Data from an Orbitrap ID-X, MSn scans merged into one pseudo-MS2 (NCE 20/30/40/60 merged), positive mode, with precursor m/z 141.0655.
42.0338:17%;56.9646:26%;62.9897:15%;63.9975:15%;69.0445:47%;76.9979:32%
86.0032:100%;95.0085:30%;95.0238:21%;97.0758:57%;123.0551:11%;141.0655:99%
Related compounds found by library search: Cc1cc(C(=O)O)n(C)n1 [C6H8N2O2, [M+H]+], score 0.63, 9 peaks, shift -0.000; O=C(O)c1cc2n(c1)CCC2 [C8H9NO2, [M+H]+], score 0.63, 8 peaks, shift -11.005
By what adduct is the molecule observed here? [M+H]+
Which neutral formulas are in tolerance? C6H8N2O2 (-2.5 ppm)
What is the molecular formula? C6H8N2O2
Losses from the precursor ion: H2O (water) to 123.0551, CO2 (carbon dioxide) to 97.0758
Enter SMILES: CCc1[nH]ncc1C(=O)O
